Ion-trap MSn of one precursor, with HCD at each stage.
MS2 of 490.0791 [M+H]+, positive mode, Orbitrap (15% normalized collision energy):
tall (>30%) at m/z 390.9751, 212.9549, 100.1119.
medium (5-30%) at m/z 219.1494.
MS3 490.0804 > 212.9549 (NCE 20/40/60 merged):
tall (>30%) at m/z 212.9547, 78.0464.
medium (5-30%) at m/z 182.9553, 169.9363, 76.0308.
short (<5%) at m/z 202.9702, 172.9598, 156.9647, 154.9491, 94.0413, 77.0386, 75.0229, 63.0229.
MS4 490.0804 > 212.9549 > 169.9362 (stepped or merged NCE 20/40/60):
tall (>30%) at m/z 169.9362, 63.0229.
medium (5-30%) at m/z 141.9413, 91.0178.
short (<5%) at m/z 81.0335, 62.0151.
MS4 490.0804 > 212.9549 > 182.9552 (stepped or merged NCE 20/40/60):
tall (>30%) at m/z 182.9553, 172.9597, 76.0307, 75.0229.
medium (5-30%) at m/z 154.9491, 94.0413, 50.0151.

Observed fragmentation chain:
C22H25BrN3O3S+ -(C14H19N3OS)-> C8H6BrO2+ -(C2H3O)-> C6H3BrO+
Question: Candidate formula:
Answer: C22H24BrN3O3S
Question: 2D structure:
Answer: COc1ccc(C(=O)NC(=S)Nc2ccccc2C(=O)NC2CCCCC2)cc1Br
